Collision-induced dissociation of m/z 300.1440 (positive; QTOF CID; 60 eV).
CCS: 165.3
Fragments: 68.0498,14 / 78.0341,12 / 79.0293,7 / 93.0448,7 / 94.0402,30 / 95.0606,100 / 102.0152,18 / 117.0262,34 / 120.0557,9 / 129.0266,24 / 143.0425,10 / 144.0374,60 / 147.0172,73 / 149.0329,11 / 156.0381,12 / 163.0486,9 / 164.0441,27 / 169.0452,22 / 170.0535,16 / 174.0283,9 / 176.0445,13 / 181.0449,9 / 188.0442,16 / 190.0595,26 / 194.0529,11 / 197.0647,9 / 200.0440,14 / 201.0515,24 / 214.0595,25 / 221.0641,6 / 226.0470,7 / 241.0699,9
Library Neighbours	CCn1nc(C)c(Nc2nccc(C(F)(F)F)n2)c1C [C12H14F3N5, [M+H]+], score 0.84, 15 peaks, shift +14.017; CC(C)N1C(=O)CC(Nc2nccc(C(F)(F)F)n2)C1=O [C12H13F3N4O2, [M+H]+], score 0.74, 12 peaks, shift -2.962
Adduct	[M+H]+
Candidate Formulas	C12H23F2NO3S (+0.2 ppm), C8H22N5O5P (+2.9 ppm), C13H16F3N5 (+3.2 ppm), C10H20F3N5S (-8.1 ppm), C12H18FN5O3 (-8.8 ppm); 24 CHNOPSFCl formulas within 10 ppm
Formula	C13H16F3N5
Rdbe	7
Smiles	Cc1nn(C(C)C)c(C)c1Nc1nccc(C(F)(F)F)n1
